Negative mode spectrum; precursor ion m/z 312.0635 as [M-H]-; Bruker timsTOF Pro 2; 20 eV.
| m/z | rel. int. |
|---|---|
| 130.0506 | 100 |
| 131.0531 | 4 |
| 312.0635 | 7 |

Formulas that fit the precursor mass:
C14H16ClNO5 (-3.0 ppm), C11H17ClFNO6 (-6.6 ppm), C9H16ClN3O7 (+9.9 ppm); 61 CHNOPSFCl formulas within 10 ppm
From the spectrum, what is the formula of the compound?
C14H16ClNO5
Name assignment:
4-[2-(5-chloro-2-methoxyphenyl)acetyl]morpholine-2-carboxylic acid
Q: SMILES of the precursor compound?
C(=O)(Cc1cc(Cl)ccc1OC)N1CCOC(C(=O)O)C1
